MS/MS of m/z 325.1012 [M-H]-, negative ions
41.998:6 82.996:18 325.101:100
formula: C18H18N2O2S
diagnostic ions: 41.998 = cyanate
smiles: O=C(Nc1ccc2c(c1)N(C(=O)c1cccs1)CCC2)C1CC1
instrument: Orbitrap ID-X
collision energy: merged NCE 20/60
